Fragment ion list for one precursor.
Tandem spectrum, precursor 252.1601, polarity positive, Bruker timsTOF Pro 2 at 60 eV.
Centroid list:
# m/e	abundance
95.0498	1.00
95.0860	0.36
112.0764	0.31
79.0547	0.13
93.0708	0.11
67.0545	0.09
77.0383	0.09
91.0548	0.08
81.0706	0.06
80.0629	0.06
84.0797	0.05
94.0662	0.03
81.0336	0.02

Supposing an [M+H]+ ion, M works out to 252.1601 - 1.0073 = 251.1528 Da.
How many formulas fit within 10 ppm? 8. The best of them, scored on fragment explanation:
C11H22FNO4 -1.8 ppm, 53%
C14H21NO3 +2.7 ppm, 100%
C12H18FN5 -7.2 ppm, 45%
C7H18FN7O2 +8.8 ppm, 90%
Formula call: C14H21NO3 | +2.7 ppm | RDBE 5
Identify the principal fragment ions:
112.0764 C6H10NO+, loss of C8H12O2
95.0860 C7H11+, loss of C7H11NO3
95.0498 C6H7O+, loss of C8H15NO2
93.0708 C7H9+, loss of C7H13NO3
79.0547 C6H7+, loss of C8H15NO3
77.0383 C6H5+, loss of C8H17NO3
67.0545 C5H7+, loss of C9H15NO3
Fragment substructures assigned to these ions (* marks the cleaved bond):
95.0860 *CC1=CCCCC1
95.0498 *C(=O)C1CCCC1*
93.0708 *CC1=CCCCC1
79.0547 *C1=CCCCC1
These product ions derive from O=C(CC1=CCCCC1)NC1CCCC1C(=O)O, molecular formula C14H21NO3.
